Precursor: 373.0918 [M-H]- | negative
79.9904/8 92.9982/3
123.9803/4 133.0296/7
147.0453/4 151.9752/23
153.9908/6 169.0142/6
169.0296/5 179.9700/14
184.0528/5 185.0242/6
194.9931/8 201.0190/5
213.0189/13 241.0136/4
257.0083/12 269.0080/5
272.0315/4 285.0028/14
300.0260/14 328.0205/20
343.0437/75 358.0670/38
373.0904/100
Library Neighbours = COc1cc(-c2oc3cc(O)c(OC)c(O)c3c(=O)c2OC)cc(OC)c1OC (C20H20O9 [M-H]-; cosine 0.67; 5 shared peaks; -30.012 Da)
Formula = C19H18O8
Fragments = 358.0670 C18H14O8-, 343.0437 C17H11O8-, 213.0189 C12H5O4-, 201.0190 C11H5O4-, 185.0242 C11H5O3-
Neutral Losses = CH3 (a methyl radical) to 358.0670
Np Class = Shikimates and Phenylpropanoids; Flavonoids; Flavones
Groups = phenol, methoxy, benzene ring
Smiles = o1c(-c2c(O)cccc2OC)cc(=O)c2c(O)c(OC)c(OC)c(OC)c12
Name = Skullcapflavone II
Instrument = Orbitrap ID-X, MSn scans merged into one pseudo-MS2
Collision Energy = stepped or merged NCE 20/30/40/60
